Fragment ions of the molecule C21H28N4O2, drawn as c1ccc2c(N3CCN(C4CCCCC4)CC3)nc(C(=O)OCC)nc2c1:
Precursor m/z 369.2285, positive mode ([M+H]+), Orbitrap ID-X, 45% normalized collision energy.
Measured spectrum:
#ProductMz	I	Ion
172.0868	100	C10H10N3+
198.1025	32	C12H12N3+
244.1082	24	C13H14N3O2+
231.1242	24	C12H15N4O+
215.1291	18	C12H15N4+
297.2082	18	C18H25N4+
167.1542	17	C10H19N2+
369.2293	15	C21H29N4O2+
295.1923	14	C18H23N4+
85.0756	13	C4H9N2+
213.1136	13	C12H13N4+
287.1510	11	C15H19N4O2+
270.1241	9	C15H16N3O2+
126.1273	9	C8H16N+
131.0602	7	C8H7N2+
196.0864	6	C12H10N3+
